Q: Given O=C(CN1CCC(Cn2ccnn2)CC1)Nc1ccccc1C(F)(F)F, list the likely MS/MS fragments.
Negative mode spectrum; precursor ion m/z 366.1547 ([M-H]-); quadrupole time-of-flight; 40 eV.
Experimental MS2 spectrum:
+ (0-5%)	176.0392	180.0282
++ (5-30%)	68.0265	132.0458	156.0321	217.0609	229.0609	269.0916	298.1313	366.1542
+++ (30-100%)	160.0380	200.0332	297.1225
Ion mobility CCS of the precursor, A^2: 181.7
